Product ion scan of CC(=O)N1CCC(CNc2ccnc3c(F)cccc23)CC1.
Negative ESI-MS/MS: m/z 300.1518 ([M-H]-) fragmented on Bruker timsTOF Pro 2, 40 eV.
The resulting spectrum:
126.0926 -> I=2
146.0398 -> I=3
161.0522 -> I=100
258.1418 -> I=29
Ion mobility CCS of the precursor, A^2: 186.7
